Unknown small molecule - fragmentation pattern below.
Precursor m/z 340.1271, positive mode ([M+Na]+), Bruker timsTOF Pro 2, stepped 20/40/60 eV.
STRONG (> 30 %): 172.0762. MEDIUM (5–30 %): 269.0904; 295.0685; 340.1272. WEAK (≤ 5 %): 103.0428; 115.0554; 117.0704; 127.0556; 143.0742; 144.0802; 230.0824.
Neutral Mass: 317.1376
Formula: C16H19N3O4
Groups: ester, amide, aniline nitrogen, urea, benzene ring
Smiles: CCNC(=O)NC(=O)COC(=O)c1ccc(N2CC=CC2)cc1
